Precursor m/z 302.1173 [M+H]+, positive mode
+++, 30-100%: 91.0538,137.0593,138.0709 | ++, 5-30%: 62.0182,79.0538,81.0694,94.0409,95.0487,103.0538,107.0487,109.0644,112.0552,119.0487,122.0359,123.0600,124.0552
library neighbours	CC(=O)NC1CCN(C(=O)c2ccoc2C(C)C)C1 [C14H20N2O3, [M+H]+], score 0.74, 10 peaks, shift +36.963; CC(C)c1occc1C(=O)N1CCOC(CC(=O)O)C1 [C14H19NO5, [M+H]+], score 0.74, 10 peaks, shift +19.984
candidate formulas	C15H15F4NO (+3.5 ppm), C10H24NO5PS (-4.2 ppm), C13H12FN7O (+4.3 ppm), C17H16FNO3 (-4.6 ppm); 23 CHNOPSFCl formulas within 5 ppm
formula	C17H16FNO3
fragments	138.0709 C8H9FN+; 137.0593 C8H9O2+; 124.0552 C7H7FN+; 122.0359 C7H6O2+; 109.0644 C7H9O+; 91.0538 C7H7+; 81.0694 C6H9+; 79.0538 C6H7+
groups	lactam, methoxy, benzene ring, aryl fluoride
smiles	COc1cccc2c1OC(C)C(=O)N(c1ccccc1F)C2
instrument	Orbitrap ID-X
collision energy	NCE 60
